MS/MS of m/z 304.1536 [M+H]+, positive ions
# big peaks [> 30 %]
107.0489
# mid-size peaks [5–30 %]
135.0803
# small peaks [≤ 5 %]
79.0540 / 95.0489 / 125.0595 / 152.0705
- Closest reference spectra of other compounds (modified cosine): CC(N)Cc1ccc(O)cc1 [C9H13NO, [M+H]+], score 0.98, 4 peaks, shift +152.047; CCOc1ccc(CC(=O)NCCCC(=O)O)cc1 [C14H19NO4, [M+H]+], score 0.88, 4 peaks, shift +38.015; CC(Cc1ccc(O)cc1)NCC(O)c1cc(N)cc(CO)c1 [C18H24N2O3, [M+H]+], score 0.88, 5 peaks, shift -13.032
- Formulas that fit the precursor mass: C11H22N5O3P (+1.0 ppm), C12H21F4NO3 (+1.9 ppm), C17H21NO4 (-2.4 ppm); 12 CHNOPSFCl formulas within 5 ppm
- Assigned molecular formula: C17H21NO4
- What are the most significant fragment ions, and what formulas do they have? 135.0803 C9H11O+; 107.0489 C7H7O+
- Which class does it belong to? Benzenoids > Benzene and substituted derivatives > Phenethylamines
- Putative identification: fenoterol
- Top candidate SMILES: CC(Cc1ccc(O)cc1)NCC(O)c1cc(O)cc(O)c1
- Instrument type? Orbitrap ID-X
- Energy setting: 60% (normalized)
